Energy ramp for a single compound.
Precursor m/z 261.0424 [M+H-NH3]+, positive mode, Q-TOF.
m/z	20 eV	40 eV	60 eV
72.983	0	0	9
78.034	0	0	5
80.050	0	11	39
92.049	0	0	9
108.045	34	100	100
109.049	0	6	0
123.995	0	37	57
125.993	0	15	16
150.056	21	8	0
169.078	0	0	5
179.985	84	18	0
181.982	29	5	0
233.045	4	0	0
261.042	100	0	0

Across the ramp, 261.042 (C13H10ClN2O2+) is the base peak at the low end and 108.045 (C6H6NO+) at the high end.
{"fragments": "179.985 C8H3ClNO2+; 123.995 C6H3ClN+; 108.045 C6H6NO+; 80.050 C5H6N+", "formula": "C13H12ClN3O2", "smiles": "c1(C(=O)Nc2ccc(Cl)c(C(N)=O)c2)cccn1C", "name": "N-(3-carbamoyl-4-chlorophenyl)-1-methyl-1H-pyrrole-2-carboxamide"}
